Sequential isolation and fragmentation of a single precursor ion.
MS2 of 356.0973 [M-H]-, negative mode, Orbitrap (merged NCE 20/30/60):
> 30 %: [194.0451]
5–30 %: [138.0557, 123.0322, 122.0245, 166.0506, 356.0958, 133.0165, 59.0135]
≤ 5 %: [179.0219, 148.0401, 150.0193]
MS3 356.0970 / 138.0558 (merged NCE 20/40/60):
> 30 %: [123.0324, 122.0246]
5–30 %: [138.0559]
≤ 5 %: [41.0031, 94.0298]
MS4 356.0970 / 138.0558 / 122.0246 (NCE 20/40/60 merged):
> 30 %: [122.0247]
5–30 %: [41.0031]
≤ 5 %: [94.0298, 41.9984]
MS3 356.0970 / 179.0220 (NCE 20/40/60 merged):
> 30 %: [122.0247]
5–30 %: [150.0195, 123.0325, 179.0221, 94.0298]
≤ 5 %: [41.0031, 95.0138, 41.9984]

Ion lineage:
C15H18NO9-, minus C8H10O7 gives C7H8NO2-, minus CH4 gives C6H4NO2-
C15H18NO9-, minus C7H13O5 gives C8H5NO4-
- what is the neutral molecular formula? C15H19NO9
- SMILES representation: COc1ccc2c(c1)OC(OC1OC(CO)C(O)C(O)C1O)C(=O)N2
- Substance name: (2S,3R,4S,5S,6R)-2-[[(2R)-3-hydroxy-7-methoxy-2H-1,4-benzoxazin-2-yl]oxy]-6-(hydroxymethyl)oxane-3,4,5-triol
